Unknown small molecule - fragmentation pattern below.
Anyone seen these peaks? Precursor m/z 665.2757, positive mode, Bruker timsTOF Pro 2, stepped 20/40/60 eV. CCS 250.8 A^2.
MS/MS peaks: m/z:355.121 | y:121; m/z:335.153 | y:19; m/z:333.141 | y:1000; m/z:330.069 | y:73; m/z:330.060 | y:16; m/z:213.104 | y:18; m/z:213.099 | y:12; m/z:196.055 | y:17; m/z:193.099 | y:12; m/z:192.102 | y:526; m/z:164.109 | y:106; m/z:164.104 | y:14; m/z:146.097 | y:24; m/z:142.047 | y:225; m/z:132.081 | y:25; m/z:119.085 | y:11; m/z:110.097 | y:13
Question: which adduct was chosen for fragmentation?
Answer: [2M+H]+
Question: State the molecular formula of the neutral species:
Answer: C18H18F2N2O2
Question: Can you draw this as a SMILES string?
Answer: C#CC1CCCN(C(=O)C2CC(=O)N(c3ccc(F)c(F)c3)C2)C1
